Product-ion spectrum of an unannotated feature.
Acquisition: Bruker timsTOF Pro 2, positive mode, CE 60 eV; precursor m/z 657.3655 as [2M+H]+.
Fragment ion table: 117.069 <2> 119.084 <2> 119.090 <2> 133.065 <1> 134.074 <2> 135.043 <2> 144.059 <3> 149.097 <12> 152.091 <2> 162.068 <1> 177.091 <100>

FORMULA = C19H24N2O3
SMILES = COc1cc(CNCc2noc3c2CCCC3)c2c(c1)CC(C)O2
